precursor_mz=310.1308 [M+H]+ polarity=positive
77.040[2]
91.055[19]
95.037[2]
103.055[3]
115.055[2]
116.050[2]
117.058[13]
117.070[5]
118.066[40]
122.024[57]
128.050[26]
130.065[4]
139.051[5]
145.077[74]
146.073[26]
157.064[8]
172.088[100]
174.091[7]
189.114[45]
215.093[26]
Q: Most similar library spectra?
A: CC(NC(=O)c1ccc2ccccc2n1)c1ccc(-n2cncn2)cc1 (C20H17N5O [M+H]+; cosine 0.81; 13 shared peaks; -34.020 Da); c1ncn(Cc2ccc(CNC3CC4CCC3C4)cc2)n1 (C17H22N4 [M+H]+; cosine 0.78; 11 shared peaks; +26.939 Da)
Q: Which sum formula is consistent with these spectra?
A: C16H15N5O2
Q: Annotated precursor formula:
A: C16H16N5O2+
Q: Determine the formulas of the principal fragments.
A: 189.114 C10H13N4+, 172.088 C10H10N3+, 122.024 C6H4NO2+
Q: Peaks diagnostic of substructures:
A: 91.055 = benzyl/tropylium
Q: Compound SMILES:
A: CC(NC(=O)c1cnccc1O)c1ccc(-n2cncn2)cc1
Q: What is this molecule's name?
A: 4-hydroxy-N-{1-[4-(1H-1,2,4-triazol-1-yl)phenyl]ethyl}pyridine-3-carboxamide
Q: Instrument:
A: Bruker timsTOF Pro 2
Q: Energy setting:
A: 40 eV
Q: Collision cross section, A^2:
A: 186.8
